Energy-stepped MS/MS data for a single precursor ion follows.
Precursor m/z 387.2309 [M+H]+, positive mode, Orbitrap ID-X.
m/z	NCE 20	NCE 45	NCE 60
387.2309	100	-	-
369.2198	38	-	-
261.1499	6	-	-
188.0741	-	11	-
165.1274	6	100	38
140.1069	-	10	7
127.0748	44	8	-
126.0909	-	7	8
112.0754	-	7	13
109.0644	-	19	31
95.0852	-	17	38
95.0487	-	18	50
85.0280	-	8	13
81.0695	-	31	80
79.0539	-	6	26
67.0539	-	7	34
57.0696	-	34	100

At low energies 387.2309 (C19H35N2O4S+) dominates the spectrum; 57.0696 (C4H9+) does so at high energies.
1. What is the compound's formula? C19H34N2O4S
2. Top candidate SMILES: CC(C)(C)CCC1(O)CC(C(=O)N2CCOC3(CCS(=N)(=O)CC3)C2)C1
